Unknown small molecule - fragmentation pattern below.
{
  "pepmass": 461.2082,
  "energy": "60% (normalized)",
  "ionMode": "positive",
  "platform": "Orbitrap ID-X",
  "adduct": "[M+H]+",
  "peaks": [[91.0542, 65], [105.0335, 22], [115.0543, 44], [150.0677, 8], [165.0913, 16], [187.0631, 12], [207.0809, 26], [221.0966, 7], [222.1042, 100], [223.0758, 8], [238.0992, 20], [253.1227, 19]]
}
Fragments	222.1042 C16H14O+; 207.0809 C15H11O+; 115.0543 C9H7+; 105.0335 C7H5O+; 91.0542 C7H7+
Formula	C27H28N2O5
Class	Organic acids and derivatives > Carboxylic acids and derivatives
Groups	carboxylic acid, methoxy, urea, benzene ring
Smiles	COc1cc2c(cc1OC)C(c1ccccc1)N(C(=O)NC(Cc1ccccc1)C(=O)O)CC2
